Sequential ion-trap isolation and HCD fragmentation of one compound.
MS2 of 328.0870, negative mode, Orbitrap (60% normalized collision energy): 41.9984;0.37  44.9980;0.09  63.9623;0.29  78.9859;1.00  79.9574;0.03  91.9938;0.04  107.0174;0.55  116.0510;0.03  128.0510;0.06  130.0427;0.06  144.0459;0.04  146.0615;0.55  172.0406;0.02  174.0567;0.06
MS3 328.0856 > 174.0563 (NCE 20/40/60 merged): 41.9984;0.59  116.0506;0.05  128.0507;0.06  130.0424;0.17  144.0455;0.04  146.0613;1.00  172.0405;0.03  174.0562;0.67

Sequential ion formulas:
C14H18NO6S- -(C4H10O4S)-> C10H8NO2-
Question: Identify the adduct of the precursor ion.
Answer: [M+HCOO]-
Question: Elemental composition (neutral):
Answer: C13H17NO4S
Question: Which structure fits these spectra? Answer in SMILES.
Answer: CC(C(=O)NC1c2ccccc2CC1O)S(C)(=O)=O
